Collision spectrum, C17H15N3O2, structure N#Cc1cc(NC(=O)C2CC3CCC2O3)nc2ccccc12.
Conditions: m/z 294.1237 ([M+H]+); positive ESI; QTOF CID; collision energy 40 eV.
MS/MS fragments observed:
77.039[164] <C6H5+>, 79.055[332] <C6H7+>, 81.034[196] <C5H5O+>, 97.065[133] <C6H9O+>, 107.050[48] <C7H7O+>, 153.045[498] <C10H5N2+>, 170.072[999] <C10H8N3+>, 196.051[578] <C11H6N3O+>
